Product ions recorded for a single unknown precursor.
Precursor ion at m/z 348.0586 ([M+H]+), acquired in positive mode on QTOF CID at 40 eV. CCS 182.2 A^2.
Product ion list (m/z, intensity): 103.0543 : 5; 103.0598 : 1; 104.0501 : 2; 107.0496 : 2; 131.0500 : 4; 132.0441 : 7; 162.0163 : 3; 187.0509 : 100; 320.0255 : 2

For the [M+H]+ case the neutral comes to 348.0586 - 1.0073 = 347.0513 Da.
Formula: C14H13N5O2S2, +0.7 ppm, RDBE 11 (one of 112 candidates at 10 ppm).
Fragment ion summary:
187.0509 C10H7N2O2+, loss of C4H7N3S2
162.0163 C4H8N3S2+, loss of C10H6N2O2
Cleaved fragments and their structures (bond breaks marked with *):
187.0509 *C(=O)c1cc(-c2ccccc2O)n[nH]1
162.0163 *Nc1nnc(SCC)s1
Everything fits CCSc1nnc(NC(=O)c2cc(-c3ccccc3O)n[nH]2)s1, a C14H13N5O2S2 molecule.
